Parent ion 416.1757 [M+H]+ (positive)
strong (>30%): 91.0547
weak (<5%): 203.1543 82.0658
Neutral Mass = 415.1678
Formula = C20H25N5O3S
Precursor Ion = C20H26N5O3S+
Smiles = CNS(=O)(=O)c1ccc(NC(=O)N2CC3CN(Cc4ccccc4)CC3C2)nc1
Instrument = Bruker timsTOF Pro 2
Collision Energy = 60 eV
Ccs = 198.4
